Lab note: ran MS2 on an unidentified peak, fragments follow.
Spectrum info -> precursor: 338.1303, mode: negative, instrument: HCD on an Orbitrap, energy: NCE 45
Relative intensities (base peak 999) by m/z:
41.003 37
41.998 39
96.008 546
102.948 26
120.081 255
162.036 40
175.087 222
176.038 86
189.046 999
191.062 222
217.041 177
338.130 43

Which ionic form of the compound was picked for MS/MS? [M-H]-
Mass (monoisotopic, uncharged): 339.1383
What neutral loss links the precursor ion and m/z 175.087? C9H6FNO
Any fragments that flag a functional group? 41.998 = cyanate
Elemental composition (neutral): C19H18FN3O2
Equivalents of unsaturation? 12
Q: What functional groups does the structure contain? amide; benzene ring; pyrazole; aryl fluoride
Proposed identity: N-(2,5-DIMETHYLPHENYL)-2-[3-(4-FLUOROPHENYL)-5-OXO-2,5-DIHYDRO-1H-PYRAZOL-1-YL]ACETAMIDE
Structure, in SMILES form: Cc1ccc(C)c(NC(=O)Cn2[nH]c(-c3ccc(F)cc3)cc2=O)c1
